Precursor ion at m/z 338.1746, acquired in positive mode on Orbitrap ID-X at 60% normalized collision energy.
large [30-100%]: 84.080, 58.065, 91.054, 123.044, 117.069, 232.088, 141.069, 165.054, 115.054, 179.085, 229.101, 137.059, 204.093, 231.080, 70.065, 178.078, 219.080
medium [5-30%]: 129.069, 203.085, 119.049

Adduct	[M+H]+
Formula	C21H23NO3
Smiles	CN(C)CCC=C1c2ccccc2COc2ccc(CC(=O)O)cc21
Name	Olopatadine
